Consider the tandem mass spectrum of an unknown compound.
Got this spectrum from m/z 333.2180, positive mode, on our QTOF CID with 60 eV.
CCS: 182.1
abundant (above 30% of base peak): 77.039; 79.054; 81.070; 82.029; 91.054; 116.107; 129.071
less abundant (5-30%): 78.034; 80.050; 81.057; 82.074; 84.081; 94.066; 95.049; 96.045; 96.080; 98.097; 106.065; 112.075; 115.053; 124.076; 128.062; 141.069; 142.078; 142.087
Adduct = [M+H]+
Formula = C19H28N2O3
Smiles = CC1CN(C(=O)NCC2(c3ccccc3)CCOCC2)CC1CO
